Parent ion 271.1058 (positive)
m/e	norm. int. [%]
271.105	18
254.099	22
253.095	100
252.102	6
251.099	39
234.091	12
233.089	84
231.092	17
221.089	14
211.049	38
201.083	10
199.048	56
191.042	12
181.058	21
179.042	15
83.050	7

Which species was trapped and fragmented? [M+H]+. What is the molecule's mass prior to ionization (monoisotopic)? 270.0980. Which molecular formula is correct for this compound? C13H13F3N2O. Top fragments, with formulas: 253.095 C13H12F3N2+; 251.099 C13H13F2N2O+; 233.089 C13H11F2N2+; 211.049 C10H6F3N2+; 199.048 C9H6F3N2+. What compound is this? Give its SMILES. N#Cc1ccc(C(F)(F)F)c(NCC2CCOC2)c1. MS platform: Bruker timsTOF Pro 2. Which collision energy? 20 eV. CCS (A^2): 155.4.
